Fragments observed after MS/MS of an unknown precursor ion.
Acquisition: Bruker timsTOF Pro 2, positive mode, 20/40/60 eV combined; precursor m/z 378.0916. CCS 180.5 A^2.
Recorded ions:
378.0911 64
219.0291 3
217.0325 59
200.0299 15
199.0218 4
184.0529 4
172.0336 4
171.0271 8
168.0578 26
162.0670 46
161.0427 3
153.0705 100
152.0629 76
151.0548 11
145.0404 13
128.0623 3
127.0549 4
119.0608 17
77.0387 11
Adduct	[M+H]+
Formula	C20H15N3O3S
Smiles	O=S(=O)(Nc1nnc(-c2ccccc2)o1)c1ccccc1-c1ccccc1
